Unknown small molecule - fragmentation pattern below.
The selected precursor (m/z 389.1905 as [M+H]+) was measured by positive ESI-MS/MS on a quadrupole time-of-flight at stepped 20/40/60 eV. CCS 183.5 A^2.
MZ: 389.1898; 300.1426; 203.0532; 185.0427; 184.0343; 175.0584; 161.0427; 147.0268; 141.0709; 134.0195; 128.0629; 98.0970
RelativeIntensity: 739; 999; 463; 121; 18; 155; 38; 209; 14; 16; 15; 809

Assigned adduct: [M+H]+. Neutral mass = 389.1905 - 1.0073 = 388.1832 Da.
Of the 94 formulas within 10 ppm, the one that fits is C21H28N2O3S (+3.0 ppm, RDBE 9).
Observed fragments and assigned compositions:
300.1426 C18H22NOS+, loss of C3H7NO2
203.0532 C12H11OS+, loss of C9H18N2O2
185.0427 C12H9S+, loss of C9H20N2O3
175.0584 C11H11S+, loss of C10H18N2O3
161.0427 C10H9S+, loss of C11H20N2O3
147.0268 C9H7S+, loss of C12H22N2O3
98.0970 C6H12N+, loss of C15H17NO3S
Explained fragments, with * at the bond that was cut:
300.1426 *C1CCCN(C(=O)CCCc2csc3ccccc23)CC1
203.0532 *C(=O)CCCc1csc2ccccc12
175.0584 *CCCc1csc2ccccc12
161.0427 *CCc1csc2ccccc12
Output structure C(CCC(=O)N1CCCC(N(C)CC(=O)O)CC1)c1csc2ccccc12, formula C21H28N2O3S.
